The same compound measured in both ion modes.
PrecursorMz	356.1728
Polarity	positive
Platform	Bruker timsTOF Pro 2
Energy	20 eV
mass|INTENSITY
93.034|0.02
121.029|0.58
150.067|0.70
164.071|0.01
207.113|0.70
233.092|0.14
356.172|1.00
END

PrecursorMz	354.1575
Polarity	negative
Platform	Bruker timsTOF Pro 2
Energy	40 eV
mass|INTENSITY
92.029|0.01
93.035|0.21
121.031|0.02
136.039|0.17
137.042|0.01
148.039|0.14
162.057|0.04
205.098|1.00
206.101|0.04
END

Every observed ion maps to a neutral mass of 355.1655 from 356.1728 as [M+H]+, 355.1648 from 354.1575 as [M-H]-.
1. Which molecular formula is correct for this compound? C18H21N5O3
2. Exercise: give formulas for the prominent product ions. from the [M-H]- precursor, 205.098 C11H13N2O2-; 162.057 C9H8NO2-; 148.039 C8H6NO2-; 136.039 C7H6NO2-; 93.035 C6H5O-
3. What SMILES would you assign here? CCc1ncc(NC(=O)N2CCN(C(=O)c3cccc(O)c3)CC2)cn1
